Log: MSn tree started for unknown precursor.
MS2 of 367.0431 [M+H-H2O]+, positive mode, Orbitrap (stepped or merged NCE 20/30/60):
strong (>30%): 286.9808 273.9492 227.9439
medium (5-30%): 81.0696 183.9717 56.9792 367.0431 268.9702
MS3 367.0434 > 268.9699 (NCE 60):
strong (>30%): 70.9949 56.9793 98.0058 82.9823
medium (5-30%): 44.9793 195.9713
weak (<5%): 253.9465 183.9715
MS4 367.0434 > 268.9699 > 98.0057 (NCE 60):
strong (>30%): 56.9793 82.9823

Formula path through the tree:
C17H17Cl2N2OS+ -(C6H10O)-> C11H7Cl2N2S+
Neutral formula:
C17H18Cl2N2O2S
Putative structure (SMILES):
CN(CC1(O)CCCC1)C(=O)c1csc(-c2ccc(Cl)cc2Cl)n1
